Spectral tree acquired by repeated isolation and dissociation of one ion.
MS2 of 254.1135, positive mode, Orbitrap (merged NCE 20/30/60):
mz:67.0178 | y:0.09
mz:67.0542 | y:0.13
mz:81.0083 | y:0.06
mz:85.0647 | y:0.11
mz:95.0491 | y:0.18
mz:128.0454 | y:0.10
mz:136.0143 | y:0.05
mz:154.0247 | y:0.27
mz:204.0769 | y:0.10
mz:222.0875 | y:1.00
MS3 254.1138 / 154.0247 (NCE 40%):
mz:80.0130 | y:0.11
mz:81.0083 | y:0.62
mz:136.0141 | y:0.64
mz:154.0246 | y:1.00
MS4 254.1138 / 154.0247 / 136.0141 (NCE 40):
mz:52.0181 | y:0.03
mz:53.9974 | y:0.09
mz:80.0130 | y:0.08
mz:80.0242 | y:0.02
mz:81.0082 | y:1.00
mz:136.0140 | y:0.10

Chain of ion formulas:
C11H16N3O4+, minus C6H12O gives C5H4N3O3+, minus H2O gives C5H2N3O2+
Which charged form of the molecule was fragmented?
[M+H]+
Q: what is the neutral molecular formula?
C11H15N3O4
SMILES:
c1(NC(=O)CC2(OC)CCC2)cc(C(=O)O)[nH]n1
